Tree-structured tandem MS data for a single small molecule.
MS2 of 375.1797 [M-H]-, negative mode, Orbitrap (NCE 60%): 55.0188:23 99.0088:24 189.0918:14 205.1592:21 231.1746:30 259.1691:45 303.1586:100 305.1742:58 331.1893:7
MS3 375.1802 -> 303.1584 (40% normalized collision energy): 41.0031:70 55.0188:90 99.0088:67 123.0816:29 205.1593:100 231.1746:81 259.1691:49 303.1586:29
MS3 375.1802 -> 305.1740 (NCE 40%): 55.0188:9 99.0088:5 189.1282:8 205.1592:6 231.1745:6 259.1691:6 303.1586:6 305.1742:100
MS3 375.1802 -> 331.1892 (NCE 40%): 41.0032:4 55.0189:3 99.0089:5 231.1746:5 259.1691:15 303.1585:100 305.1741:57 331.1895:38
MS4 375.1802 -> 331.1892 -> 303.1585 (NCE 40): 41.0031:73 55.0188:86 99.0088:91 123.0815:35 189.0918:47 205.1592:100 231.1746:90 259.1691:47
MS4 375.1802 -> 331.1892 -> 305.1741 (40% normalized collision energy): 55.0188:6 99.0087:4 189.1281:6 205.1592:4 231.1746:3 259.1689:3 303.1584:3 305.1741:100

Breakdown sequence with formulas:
C21H27O6- -(C3H4O2)-> C18H23O4-
C21H27O6- -(C3H2O2)-> C18H25O4-
C21H27O6- -(CO2)-> C20H27O4- -(C2H4)-> C18H23O4-
C21H27O6- -(CO2)-> C20H27O4- -(C2H2)-> C18H25O4-
FORMULA: C21H28O6
SMILES: c12oc(C(=O)O)cc(=O)c1CC1C(C)(CCC3C(C)(C)C(O)CCC13C)O2
